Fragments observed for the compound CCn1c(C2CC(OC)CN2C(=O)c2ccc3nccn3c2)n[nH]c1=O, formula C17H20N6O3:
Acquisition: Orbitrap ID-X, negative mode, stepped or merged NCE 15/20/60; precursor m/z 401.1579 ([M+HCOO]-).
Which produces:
strong (>30%): 160.0510 [C8H6N3O-] 323.1260 [C16H15N6O2-] 355.1524 [C17H19N6O3-]
medium (5-30%): 41.9981 [CNO-] 44.9978 117.0454 [C7H5N2-]
